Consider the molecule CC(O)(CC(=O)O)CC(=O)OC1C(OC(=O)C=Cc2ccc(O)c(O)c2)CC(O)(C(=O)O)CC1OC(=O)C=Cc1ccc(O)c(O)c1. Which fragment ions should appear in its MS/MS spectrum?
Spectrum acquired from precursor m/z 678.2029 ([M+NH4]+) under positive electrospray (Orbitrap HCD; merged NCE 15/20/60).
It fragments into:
89.0384	11 C7H5+
107.0490	3 C7H7O+
117.0334	12 C8H5O+
135.0441	28 C8H7O2+
145.0285	20 C9H5O2+
163.0391	100 C9H7O3+
301.0924	8 C13H17O8+
307.0818	3 C15H15O7+
319.1021	4 C13H19O9+
337.0926	3 C16H17O8+
355.1025	12 C16H19O9+
463.1235	5 C22H23O11+
481.1336	9 C22H25O12+
499.1238	3 C25H23O11+
